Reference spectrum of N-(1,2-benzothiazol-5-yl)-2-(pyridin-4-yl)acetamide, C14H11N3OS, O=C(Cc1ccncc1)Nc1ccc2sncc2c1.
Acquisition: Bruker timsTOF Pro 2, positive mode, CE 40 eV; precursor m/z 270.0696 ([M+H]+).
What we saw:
| m/z | rel. int. | ion |
|---|---|---|
| 77.038 | 25 | C6H5+ |
| 78.034 | 38 | C5H4N+ |
| 92.049 | 167 | C6H6N+ |
| 93.058 | 291 | C6H7N+ |
| 94.065 | 804 | C6H8N+ |
| 118.053 | 23 | C7H6N2+ |
| 120.045 | 999 | C7H6NO+ |
| 122.006 | 81 |  |
| 149.017 | 421 | C7H5N2S+ |
| 151.031 | 48 |  |
| 177.012 | 53 | C8H5N2OS+ |
